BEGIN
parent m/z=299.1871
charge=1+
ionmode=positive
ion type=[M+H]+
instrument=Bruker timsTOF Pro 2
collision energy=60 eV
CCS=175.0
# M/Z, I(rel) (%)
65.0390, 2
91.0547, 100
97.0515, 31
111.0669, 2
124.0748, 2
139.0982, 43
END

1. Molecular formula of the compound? C17H22N4O
2. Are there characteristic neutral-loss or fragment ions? 91.0547 = benzyl/tropylium
3. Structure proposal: CCCC(C(=O)Nc1nnc2n1CCCC2)c1ccccc1
